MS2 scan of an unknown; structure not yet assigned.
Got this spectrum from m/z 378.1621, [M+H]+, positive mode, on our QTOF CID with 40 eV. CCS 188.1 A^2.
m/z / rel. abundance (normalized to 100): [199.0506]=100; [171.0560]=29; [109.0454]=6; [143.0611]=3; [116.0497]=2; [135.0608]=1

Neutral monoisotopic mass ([M+H]+): 378.1621 - 1.0073 = 377.1548 Da
Within 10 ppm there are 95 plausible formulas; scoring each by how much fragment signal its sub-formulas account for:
C17H23F4N3S -0.2 ppm, 100%
C15H20FN9S +0.5 ppm, 100%
C19H21F2N3O3 -0.7 ppm, 100%
C22H20FN3O2 +2.3 ppm, 100%
Equally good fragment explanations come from C22H20FN3O2 and C17H23F4N3S. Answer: C22H20FN3O2, with +2.3 ppm error and RDBE 14.
Peak-by-peak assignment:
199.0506 C11H7N2O2+, loss of C11H14FN
109.0454 C7H6F+, loss of C15H15N3O2; fluorobenzyl
Substructures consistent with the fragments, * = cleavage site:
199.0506 *C(=O)c1cccc(Oc2cnccn2)c1
109.0454 *Cc1cccc(F)c1
The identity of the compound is O=C(c1cccc(Oc2cnccn2)c1)N1CCCC1Cc1cccc(F)c1, formula C22H20FN3O2.
